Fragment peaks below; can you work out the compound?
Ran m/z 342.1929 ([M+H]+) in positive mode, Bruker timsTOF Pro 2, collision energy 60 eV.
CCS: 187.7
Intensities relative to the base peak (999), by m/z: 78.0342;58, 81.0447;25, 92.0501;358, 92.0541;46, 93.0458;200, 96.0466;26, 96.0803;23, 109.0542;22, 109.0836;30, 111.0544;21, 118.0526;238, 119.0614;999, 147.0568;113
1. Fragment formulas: 147.0568 C8H7N2O+, 119.0614 C7H7N2+, 118.0526 C7H6N2+, 93.0458 C5H5N2+, 92.0501 C6H6N+
2. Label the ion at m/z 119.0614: C7H7N2+
3. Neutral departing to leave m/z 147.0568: C10H17N3O
4. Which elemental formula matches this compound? C18H23N5O2
5. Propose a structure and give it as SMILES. C1(C)C(c2nnc(CC)o2)CCCN1C(=O)c1cnc(C2CC2)nc1
6. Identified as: 2-cyclopropyl-5-[(2S,3S)-3-(5-ethyl-1,3,4-oxadiazol-2-yl)-2-methylpiperidine-1-carbonyl]pyrimidine
